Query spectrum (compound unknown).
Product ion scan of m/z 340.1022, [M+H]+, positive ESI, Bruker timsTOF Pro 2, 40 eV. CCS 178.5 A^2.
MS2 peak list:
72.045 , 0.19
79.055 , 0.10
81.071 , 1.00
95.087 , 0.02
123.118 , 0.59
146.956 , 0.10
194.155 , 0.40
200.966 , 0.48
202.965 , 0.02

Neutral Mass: 339.0946
Formula: C15H22BrN3O
Groups: amide; pyrazole; aryl bromide
Smiles: CC(NC(=O)CCn1cc(Br)cn1)C1CC2CCC1C2
